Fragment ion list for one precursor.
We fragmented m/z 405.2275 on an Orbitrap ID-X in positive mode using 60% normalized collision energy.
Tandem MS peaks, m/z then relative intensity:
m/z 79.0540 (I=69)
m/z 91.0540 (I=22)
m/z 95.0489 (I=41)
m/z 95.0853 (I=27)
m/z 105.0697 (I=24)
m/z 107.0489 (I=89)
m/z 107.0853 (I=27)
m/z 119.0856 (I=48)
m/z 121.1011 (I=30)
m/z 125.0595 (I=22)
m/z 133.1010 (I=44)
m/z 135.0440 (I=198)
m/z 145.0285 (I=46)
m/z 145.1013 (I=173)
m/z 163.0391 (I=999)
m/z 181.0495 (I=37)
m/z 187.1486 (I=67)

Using [M+H]+, the arithmetic 405.2275 - 1.0073 gives 404.2202 Da for M.
My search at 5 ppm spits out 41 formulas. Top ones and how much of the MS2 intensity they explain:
C23H32O6 +0.8 ppm, 100%
C15H35F2N4O2PS +3.9 ppm, 56%
C19H31F3N4S -4.8 ppm, 78%
The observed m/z 135.0440 matches C8H7O2+, which is contained in C23H32O6 and absent from C19H31F3N4S.
The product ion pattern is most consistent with C23H32O6 (mass error +0.8 ppm, RDBE 8).
Interpreting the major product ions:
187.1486 C14H19+, loss of C9H14O6
163.0391 C9H7O3+, loss of C14H26O3
145.1013 C11H13+, loss of C12H20O6
135.0440 C8H7O2+, loss of C15H26O4
119.0856 C9H11+, loss of C14H22O6
107.0489 C7H7O+, loss of C16H26O5
79.0540 C6H7+, loss of C17H26O6
Structural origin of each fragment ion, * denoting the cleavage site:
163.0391 *Cc1c(O)cc(CO)c(C=O)c1*
Assign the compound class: Benzofurans
Anyone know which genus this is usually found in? Stachybotrys
These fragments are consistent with Mer NF5003B, C23H32O6 (CC1CCC2C(C)(C)C(O)C(O)CC2(C)C12Cc1c(O)cc(CO)c(C=O)c1O2).
